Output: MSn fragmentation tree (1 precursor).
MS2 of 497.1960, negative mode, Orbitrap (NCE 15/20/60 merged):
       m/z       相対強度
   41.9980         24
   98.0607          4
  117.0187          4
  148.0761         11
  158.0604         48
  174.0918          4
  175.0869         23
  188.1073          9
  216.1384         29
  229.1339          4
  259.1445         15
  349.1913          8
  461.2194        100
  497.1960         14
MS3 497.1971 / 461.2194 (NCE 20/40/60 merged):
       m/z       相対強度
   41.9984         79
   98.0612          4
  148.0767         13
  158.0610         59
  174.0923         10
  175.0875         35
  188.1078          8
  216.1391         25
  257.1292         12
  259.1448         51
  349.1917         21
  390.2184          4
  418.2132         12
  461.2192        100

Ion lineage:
C26H30ClN4O4-, minus ClH gives C26H29N4O4-
Adduct: [M+Cl]-
Formula: C26H30N4O4
Smiles: Cc1cc(C)cc(C(=O)N2CCCC(C(=O)NCc3cccc(C4(C)NC(=O)NC4=O)c3)C2)c1
